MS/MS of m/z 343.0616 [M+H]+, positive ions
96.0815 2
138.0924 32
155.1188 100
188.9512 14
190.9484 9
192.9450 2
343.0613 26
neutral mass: 342.0538
candidate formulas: C15H16Cl2N2O3 (+1.5 ppm), C17H6F4N4 (+4.3 ppm), C8H10ClF3N8O2 (-7.0 ppm); 129 CHNOPSFCl formulas within 10 ppm
formula: C15H16Cl2N2O3
smiles: Cc1noc(C)c1CC(C)NC(=O)c1c(O)cc(Cl)cc1Cl
instrument: Bruker timsTOF Pro 2
collision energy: 20 eV
ccs: 174.8
